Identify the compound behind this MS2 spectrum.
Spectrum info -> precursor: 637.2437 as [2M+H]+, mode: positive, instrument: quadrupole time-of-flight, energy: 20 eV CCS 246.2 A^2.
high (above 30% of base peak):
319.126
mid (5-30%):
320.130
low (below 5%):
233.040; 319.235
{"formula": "C17H16F2N2O2", "smiles": "NC1CCN(C(=O)c2ccc(Oc3ccc(F)cc3F)cc2)C1"}
